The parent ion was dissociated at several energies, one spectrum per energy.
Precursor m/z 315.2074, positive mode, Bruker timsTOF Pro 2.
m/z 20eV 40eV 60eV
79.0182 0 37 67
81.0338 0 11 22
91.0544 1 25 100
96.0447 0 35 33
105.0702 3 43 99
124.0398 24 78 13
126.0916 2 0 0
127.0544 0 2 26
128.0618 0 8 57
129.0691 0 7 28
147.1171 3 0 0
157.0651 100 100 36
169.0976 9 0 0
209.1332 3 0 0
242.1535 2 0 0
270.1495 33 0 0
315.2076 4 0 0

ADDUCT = [M+H]+
FRAGMENTS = 270.1495 C17H20NO2+; 157.0651 C11H9O+; 129.0691 C10H9+; 128.0618 C10H8+; 127.0544 C10H7+; 124.0398 C6H6NO2+; 105.0702 C8H9+; 96.0447 C5H6NO+
FORMULA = C19H26N2O2
SMILES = CCCC(C)(NC(=O)c1ccc(CN(C)C)o1)c1ccccc1
